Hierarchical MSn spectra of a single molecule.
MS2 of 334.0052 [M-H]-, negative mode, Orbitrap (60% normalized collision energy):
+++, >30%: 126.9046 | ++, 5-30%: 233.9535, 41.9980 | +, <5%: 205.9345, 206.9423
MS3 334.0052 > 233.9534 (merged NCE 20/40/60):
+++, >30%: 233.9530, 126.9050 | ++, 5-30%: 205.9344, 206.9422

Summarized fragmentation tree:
C10H13IN3O2- -(C5H8O2)-> C5H5IN3-
Which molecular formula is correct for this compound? C10H14IN3O2
SMILES: O(C(=O)N1Cc2[nH]nc(I)c2C1)C(C)(C)C
